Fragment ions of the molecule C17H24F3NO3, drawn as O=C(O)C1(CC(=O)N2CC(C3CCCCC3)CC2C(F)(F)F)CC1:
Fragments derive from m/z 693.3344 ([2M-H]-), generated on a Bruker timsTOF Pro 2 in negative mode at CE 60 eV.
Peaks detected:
+++ (above 30% of base peak): m/z 125.0242 [C6H5O3-] 346.1638 [C17H23F3NO3-]
++ (5-30%): m/z 81.0355 200.1260 [C11H16F2N-]
CCS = 238.0
